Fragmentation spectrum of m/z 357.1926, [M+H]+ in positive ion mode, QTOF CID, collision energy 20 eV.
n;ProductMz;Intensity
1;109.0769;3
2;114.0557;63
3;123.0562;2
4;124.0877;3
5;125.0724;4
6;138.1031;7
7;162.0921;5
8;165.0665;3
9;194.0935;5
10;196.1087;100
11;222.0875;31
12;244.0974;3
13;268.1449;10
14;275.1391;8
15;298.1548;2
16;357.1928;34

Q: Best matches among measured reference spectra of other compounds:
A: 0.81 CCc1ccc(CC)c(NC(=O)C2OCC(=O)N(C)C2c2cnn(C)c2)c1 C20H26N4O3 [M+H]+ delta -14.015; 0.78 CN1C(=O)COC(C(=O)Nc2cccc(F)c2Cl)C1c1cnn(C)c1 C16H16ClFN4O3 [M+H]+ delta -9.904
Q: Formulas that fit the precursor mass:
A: C19H24N4O3 (+1.4 ppm), C16H31ClF2N2S (-3.2 ppm), C17H21FN8 (-5.6 ppm), C12H21FN10O2 (+5.7 ppm), C17H31F3S2 (+9.5 ppm); 52 CHNOPSFCl formulas within 10 ppm
Q: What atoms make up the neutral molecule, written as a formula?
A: C19H24N4O3
Q: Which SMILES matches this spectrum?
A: c1nn(C)cc1C1C(C(=O)Nc2ccc(C)c(CC)c2)OCC(=O)N1C
